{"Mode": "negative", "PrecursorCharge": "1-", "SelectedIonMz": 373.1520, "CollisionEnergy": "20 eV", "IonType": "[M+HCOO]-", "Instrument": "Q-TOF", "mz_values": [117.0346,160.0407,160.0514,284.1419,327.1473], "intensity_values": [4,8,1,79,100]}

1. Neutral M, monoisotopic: 328.1535
2. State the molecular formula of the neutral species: C17H20N4O3
3. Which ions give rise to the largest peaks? 327.1473 C17H19N4O3-; 284.1419 C16H18N3O2-; 160.0407 C9H6NO2-
4. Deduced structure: O=C(Nc1cnn(CC2CCCO2)c1)NC1COc2ccccc21
5. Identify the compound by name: 3-(2,3-dihydro-1-benzofuran-3-yl)-1-{1-[(oxolan-2-yl)methyl]-1H-pyrazol-4-yl}urea
